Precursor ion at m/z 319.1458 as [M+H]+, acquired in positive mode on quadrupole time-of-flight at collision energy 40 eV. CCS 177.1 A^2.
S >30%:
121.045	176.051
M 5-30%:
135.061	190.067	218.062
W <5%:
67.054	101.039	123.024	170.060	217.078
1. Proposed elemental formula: C17H19FN2O3
2. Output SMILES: O=C(CCc1ncc(-c2ccccc2F)o1)NCC1CCOC1
